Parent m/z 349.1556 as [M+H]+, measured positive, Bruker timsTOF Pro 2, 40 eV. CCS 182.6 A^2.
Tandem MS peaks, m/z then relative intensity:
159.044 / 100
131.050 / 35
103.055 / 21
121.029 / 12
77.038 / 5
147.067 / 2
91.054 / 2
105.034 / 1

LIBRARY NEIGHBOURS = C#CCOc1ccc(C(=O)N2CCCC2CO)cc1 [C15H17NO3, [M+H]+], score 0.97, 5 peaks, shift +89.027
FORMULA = C21H20N2O3
SMILES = C#CCOc1ccc(C(=O)N2CC3CC(C2)c2cccc(=O)n2C3)cc1
